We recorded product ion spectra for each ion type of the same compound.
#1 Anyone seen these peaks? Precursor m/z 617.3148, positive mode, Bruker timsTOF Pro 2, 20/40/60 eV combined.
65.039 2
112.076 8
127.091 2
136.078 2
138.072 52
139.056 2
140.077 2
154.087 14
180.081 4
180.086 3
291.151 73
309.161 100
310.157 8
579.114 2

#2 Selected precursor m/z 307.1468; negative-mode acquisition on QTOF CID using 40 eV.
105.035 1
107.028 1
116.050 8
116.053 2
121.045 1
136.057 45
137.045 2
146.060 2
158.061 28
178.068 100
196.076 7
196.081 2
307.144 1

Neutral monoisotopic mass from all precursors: 308.1538 from 617.3148 as [2M+H]+, 308.1541 from 307.1468 as [M-H]-.
FORMULA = C16H21FN2O3
FRAGMENTS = from the [M-H]- precursor, 178.068 C10H9FNO-, 158.061 C10H8NO-, 136.057 C8H7FN-, 116.050 C8H6N-
SMILES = O=C(CC1CCCCC(=O)N1)NCc1ccc(CO)c(F)c1
